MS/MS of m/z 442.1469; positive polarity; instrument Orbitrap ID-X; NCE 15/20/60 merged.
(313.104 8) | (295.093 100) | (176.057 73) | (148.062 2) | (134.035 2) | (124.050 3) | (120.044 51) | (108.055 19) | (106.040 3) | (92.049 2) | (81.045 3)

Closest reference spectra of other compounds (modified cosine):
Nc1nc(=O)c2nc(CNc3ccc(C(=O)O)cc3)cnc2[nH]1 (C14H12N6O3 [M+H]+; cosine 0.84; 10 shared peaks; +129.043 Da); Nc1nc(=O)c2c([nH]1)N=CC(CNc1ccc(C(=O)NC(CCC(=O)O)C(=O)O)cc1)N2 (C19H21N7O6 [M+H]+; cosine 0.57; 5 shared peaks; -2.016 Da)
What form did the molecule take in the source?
[M+H]+
Which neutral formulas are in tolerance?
C19H19N7O6 (-0.1 ppm), C11H29ClN5O9P (+1.1 ppm), C14H28ClF3N3O5P (-2.5 ppm), C24H24FNO4S (-3.1 ppm), C17H24FN7O2S2 (-4.7 ppm); 113 CHNOPSFCl formulas within 5 ppm
Assigned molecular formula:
C19H19N7O6
Precursor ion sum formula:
C19H20N7O6+
Which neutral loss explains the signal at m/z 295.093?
C5H9NO4
Structural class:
Organic acids and derivatives > Carboxylic acids and derivatives > Amino acids, peptides, and analogues
Report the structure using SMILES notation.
Nc1nc(=O)c2nc(CNc3ccc(C(=O)NC(CCC(=O)O)C(=O)O)cc3)cnc2[nH]1
Q: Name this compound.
2-((4-((2-Amino-4-Oxo-1H-Pteridin-6-Yl)Methylamino)Benzoyl)Amino)Pentanedioic Acid
Which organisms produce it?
Arabidopsis thaliana, Angelica sinensis and 3 more
